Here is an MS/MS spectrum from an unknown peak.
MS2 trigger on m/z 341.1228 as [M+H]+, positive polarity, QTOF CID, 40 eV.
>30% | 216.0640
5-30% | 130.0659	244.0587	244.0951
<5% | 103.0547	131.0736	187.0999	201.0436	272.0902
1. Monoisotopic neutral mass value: 340.1147
2. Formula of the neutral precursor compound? C15H15F3N4O2
3. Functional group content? amide, benzene ring, trifluoromethyl
4. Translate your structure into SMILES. CC(C(=O)N1CCCc2cc(OC(F)(F)F)ccc21)n1cncn1
